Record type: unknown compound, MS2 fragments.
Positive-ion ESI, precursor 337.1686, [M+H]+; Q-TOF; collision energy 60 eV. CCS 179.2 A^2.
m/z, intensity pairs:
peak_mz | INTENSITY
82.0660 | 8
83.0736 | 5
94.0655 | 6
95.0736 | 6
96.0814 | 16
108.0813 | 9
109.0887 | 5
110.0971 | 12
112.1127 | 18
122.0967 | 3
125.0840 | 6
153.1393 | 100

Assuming [M+H]+, what neutral mass results? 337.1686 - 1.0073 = 336.1613 Da.
Against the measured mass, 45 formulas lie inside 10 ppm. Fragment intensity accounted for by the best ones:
C13H22F2N4O4 +1.2 ppm, 100%
C16H24N4O2S -2.0 ppm, 100%
C18H25ClN2O2 +2.6 ppm, 100%
C19H20N4O2 +8.0 ppm, 100%
In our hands C18H25ClN2O2 and C19H20N4O2 covered the product ions equally; we went with C18H25ClN2O2 (+2.6 ppm, RDBE 7).
Main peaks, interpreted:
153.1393 C9H17N2+, loss of C9H9ClO2
125.0840 C7H11NO+, loss of C11H15ClNO
112.1127 C7H14N+, loss of C11H12ClNO2
110.0971 C7H12N+, loss of C11H14ClNO2
108.0813 C7H10N+, loss of C11H16ClNO2
96.0814 C6H10N+, loss of C12H16ClNO2
82.0660 C5H8N+, loss of C13H18ClNO2
Taken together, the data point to 2-(2-chloro-6-methylphenoxy)-1-{8-methyl-2,8-diazaspiro[4.5]decan-2-yl}ethan-1-one (C18H25ClN2O2; Cc1cccc(Cl)c1OCC(=O)N1CCC2(CCN(C)CC2)C1).
Exact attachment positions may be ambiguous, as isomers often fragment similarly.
